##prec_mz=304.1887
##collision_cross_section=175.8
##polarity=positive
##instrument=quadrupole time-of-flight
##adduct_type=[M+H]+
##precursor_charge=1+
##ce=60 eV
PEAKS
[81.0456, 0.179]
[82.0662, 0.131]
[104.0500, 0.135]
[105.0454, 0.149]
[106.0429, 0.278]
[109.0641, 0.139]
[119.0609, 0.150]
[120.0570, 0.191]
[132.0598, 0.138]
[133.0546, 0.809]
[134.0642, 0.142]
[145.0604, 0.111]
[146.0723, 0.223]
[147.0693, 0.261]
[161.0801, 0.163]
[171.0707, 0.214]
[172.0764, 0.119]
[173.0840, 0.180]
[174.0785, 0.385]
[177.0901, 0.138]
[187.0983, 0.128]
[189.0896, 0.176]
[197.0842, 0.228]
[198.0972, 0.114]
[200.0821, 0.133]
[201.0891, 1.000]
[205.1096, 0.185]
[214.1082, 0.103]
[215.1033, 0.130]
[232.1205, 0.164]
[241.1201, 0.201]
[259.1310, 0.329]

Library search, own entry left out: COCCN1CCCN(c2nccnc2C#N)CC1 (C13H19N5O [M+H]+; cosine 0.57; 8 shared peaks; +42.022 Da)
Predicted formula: C14H21N7O
What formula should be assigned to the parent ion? C14H22N7O+
Give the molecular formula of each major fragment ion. 259.1310 C12H15N6O+; 241.1201 C12H13N6+; 205.1096 C10H13N4O+; 201.0891 C9H9N6+; 174.0785 C8H8N5+; 147.0693 C7H7N4+; 146.0723 C8H8N3+; 120.0570 C6H6N3+
Sum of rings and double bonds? 8
Output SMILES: N(c1cn[nH]c1)c1cc(N2CC(O)CC2CN(C)C)ncn1
